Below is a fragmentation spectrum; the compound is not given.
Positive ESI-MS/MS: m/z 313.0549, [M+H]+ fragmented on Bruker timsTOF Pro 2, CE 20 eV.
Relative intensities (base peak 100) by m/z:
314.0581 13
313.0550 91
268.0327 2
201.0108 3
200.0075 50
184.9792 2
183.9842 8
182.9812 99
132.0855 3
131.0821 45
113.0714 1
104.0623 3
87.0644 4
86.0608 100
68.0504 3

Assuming [M+H]+, subtracting the adduct gives 313.0549 - 1.0073 = 312.0476 Da for the neutral.
Allowing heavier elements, C13H17BrN2O2 fits at +0.9 ppm (RDBE 6).
Top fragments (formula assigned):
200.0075 C8H11BrN+, loss of C5H7NO2
182.9812 C8H8Br+, loss of C5H10N2O2
131.0821 C5H11N2O2+, loss of C8H7Br
86.0608 C4H8NO+, loss of C9H10BrNO
The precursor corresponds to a C13H17BrN2O2 species with structure CC(NC(=O)C1CC(O)CN1)c1ccccc1Br.
